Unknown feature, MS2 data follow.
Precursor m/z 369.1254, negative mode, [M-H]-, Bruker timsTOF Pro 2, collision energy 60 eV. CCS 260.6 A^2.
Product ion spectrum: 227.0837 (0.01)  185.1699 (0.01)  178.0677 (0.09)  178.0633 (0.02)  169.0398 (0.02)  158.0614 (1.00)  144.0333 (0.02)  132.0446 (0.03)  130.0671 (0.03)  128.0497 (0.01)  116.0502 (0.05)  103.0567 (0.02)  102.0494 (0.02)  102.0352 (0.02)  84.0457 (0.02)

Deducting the [M-H]- adduct from the precursor gives 369.1254 + 1.0073 = 370.1327 Da.
Mass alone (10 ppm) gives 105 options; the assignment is C20H19FN2O4, error -0.6 ppm, RDBE 12.
Main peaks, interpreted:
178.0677 C10H9FNO-, loss of C10H9NO3
158.0614 C10H8NO-, loss of C10H10FNO3
132.0446 C8H6NO-, loss of C12H12FNO3
116.0502 C8H6N-, loss of C12H12FNO4
Here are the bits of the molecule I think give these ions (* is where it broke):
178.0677 *c1cc(N2CCCC2=O)ccc1F
158.0614 *c1ccc(N2CCCC2=O)cc1*
116.0502 *NC(*)Cc1ccccc1
Annotation: O=C(NC(Cc1ccccc1)C(=O)O)c1cc(N2CCCC2=O)ccc1F, C20H19FN2O4
